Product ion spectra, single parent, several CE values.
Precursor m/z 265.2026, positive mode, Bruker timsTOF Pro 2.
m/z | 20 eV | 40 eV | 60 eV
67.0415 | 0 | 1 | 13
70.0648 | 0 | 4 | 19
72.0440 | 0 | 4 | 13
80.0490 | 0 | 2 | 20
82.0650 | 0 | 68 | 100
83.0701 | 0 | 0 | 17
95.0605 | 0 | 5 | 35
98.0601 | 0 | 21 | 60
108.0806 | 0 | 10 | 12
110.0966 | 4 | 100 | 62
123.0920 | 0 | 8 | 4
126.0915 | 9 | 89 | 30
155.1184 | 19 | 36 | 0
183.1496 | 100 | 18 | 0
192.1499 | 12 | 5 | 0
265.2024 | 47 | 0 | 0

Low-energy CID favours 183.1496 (C10H19N2O+), whereas high-energy CID favours 82.0650 (C5H8N+).
Q: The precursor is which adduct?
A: [M+H]+
Q: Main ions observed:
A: 192.1499 C11H18N3+; 183.1496 C10H19N2O+; 155.1184 C8H15N2O+; 126.0915 C7H12NO+; 110.0966 C7H12N+; 108.0806 C7H10N+; 98.0601 C5H8NO+; 95.0605 C5H7N2+
Q: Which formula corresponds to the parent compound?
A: C14H24N4O
Q: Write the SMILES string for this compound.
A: Cc1nccn1CCCN1CCCC1C(=O)N(C)C
